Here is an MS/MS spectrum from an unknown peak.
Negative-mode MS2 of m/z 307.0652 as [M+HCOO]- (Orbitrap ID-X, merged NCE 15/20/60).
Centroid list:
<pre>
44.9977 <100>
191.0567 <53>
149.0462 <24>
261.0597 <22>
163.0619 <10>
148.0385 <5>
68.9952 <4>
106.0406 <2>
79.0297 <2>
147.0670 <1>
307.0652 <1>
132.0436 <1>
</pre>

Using [M+HCOO]-, the arithmetic 307.0652 - 44.9982 gives 262.0670 Da for M.
formula_candidates=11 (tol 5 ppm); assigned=C9H9F3N4O2; error=-2.9 ppm; rdbe=6
What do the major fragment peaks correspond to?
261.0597 C9H8F3N4O2-, loss of formic acid from the adduct (CH2O2)
191.0567 C8H7N4O2-, loss of C2H3F3O2
163.0619 C7H7N4O-, loss of C3H3F3O3
149.0462 C6H5N4O-, loss of C4H5F3O3
68.9952 CF3-, loss of C9H10N4O4
Fragment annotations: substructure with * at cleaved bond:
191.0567 *C(O)Cn1cnc2c(cnn2C)c1=O
163.0619 *Cn1cnc2c(cnn2C)c1=O
149.0462 *n1cnc2c(cnn2C)c1=O
68.9952 *C(F)(F)F
With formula C9H9F3N4O2, the structure that explains the spectrum is c12cnn(C)c1ncn(CC(O)C(F)(F)F)c2=O.
